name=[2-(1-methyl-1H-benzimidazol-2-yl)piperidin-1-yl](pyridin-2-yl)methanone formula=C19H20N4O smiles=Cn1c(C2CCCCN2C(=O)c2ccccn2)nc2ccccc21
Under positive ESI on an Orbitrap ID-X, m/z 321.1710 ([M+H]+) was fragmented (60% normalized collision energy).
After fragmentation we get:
+++ above 30% of base peak: m/z 96.0442, 124.0390, 199.1227
++ 5-30%: m/z 133.0758, 145.0758, 157.0758, 170.0837, 171.0915, 175.0865, 183.0915, 189.1020, 242.1286
+ below 5%: m/z 78.0337, 80.0493, 106.0286, 147.0914, 172.0993, 173.0709, 184.0993, 197.1071
